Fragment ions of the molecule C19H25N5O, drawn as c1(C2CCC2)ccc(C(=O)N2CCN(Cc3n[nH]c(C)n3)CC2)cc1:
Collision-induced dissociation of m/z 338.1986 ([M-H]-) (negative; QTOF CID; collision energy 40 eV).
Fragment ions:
mz 215.119 intens 100;
mz 310.168 intens 46;
mz 243.151 intens 32;
mz 146.061 intens 17;
mz 95.049 intens 15;
mz 174.092 intens 12;
mz 137.084 intens 11;
mz 103.055 intens 9
Ion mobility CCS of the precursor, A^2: 199.2
